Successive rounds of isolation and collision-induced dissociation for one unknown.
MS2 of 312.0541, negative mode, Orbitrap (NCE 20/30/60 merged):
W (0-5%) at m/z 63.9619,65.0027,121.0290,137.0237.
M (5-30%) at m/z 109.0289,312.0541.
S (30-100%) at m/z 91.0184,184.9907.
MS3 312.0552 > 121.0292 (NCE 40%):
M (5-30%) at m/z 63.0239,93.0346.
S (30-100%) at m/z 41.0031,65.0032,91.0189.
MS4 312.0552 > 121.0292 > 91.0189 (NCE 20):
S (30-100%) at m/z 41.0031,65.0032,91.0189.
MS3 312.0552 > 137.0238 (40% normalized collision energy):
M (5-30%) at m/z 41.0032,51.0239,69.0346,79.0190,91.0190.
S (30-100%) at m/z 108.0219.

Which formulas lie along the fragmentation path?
C13H14NO6S- -(C6H9NO4S)-> C7H5O2- -(CH2O)-> C6H3O-
1. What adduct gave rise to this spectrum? [M-H]-
2. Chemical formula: C13H15NO6S
3. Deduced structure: CC1CCC(C(=O)O)N1S(=O)(=O)c1ccc2c(c1)OCO2
